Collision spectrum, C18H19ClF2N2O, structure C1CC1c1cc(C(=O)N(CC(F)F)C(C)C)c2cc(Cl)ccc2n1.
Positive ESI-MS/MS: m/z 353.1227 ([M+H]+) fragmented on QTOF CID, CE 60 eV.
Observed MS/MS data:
Abundant [over 30%]: 167.074, 203.050
Less abundant [5 to 30%]: 140.050, 141.058, 162.011, 164.027, 168.081 [C12H10N+], 174.011, 176.027, 188.027, 202.043, 220.053, 236.065, 263.075, 311.076 [C15H14ClF2N2O+]
CCS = 179.5
